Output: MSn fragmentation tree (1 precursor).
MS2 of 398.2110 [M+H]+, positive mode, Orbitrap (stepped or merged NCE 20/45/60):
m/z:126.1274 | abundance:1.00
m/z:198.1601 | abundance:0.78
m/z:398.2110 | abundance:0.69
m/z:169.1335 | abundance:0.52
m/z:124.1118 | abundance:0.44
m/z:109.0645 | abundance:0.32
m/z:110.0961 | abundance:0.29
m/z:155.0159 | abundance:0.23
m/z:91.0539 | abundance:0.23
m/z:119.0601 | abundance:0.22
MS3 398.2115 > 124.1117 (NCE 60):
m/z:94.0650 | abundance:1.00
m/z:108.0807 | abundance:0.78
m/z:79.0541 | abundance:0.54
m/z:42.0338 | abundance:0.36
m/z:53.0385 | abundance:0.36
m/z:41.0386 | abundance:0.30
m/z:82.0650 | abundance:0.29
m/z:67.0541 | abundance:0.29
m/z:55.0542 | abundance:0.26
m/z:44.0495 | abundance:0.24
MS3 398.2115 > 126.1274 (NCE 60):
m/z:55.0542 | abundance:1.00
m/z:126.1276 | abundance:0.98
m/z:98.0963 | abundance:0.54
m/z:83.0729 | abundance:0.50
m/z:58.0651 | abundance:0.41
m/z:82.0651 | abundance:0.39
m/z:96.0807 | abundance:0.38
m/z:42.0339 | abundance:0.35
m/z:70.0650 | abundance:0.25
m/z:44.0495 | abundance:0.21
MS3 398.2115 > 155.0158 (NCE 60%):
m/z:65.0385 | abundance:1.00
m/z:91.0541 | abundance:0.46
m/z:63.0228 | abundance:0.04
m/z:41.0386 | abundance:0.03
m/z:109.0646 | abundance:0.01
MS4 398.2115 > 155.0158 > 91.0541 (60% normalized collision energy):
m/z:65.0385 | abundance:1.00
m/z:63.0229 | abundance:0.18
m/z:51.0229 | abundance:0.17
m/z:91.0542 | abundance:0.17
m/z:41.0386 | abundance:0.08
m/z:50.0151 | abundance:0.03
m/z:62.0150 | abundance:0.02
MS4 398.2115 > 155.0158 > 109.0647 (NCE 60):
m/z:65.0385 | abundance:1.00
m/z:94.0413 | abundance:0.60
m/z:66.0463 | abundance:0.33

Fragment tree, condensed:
C19H32N3O4S+ -(C11H18N2O4S)-> C8H14N+
C19H32N3O4S+ -(C11H16N2O4S)-> C8H16N+
C19H32N3O4S+ -(C12H25N3O2)-> C7H7O2S+ -(O2S)-> C7H7+
{"formula": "C19H31N3O4S", "smiles": "Cc1ccc(S(=O)(=O)NC(C(=O)NCC2(C)CCN(C)CC2)C(C)O)cc1"}
